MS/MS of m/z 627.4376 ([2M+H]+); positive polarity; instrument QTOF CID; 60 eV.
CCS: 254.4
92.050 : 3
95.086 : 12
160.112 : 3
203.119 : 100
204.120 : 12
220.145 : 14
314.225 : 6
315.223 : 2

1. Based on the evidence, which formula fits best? C19H27N3O
2. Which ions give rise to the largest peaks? 220.145 C12H18N3O+, 203.119 C12H15N2O+, 95.086 C7H11+
3. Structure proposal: O=C(NC1CCCC12CC2)N1CCC(Cc2cccnc2)CC1
